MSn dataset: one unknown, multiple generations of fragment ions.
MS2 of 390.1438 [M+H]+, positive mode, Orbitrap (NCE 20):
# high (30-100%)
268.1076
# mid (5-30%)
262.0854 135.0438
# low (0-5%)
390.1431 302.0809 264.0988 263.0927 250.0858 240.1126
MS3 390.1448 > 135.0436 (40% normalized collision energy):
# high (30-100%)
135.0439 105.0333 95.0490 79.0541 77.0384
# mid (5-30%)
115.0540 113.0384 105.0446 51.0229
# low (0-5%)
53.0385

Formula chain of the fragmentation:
C22H20N3O4+ -(C14H13N3O2)-> C8H7O2+
- Which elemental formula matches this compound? C22H19N3O4
- Translate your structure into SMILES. CN1CC(=O)N2C(Cc3c([nH]c4ccccc34)C2c2ccc3c(c2)OCO3)C1=O
- What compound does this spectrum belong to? Tadalafil
